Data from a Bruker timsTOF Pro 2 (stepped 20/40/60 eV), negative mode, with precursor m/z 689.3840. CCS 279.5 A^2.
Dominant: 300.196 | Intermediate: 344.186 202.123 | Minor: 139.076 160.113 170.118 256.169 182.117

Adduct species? [2M-H]-
exact_mass_neutral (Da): 345.1940
Molecular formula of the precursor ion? C40H53N2O8-
Which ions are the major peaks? 344.186 C20H26NO4-, 300.196 C19H26NO2-, 202.123 C13H16NO-, 139.076 C8H11O2-
Give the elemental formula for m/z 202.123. C13H16NO-
What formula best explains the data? C20H27NO4
What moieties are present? carboxylic acid, amide, benzene ring, piperidine
Structure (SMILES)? C1CN(C(=O)CCC2CCC(C)O2)CCC1(C(=O)O)c1ccccc1
